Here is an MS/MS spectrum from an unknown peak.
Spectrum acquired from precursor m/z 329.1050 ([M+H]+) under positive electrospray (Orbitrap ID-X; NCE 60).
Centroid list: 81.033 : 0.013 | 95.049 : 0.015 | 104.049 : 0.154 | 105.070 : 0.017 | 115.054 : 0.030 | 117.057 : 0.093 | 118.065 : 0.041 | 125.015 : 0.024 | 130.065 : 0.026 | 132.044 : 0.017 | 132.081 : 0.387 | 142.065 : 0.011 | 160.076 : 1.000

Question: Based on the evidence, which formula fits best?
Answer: C18H17ClN2O2
Question: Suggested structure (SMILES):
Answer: C(=O)(Cc1ccc(Cl)cc1)NC1CC(=O)N(c2ccccc2)C1
Question: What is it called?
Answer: 2-(4-chlorophenyl)-N-(5-oxo-1-phenylpyrrolidin-3-yl)acetamide
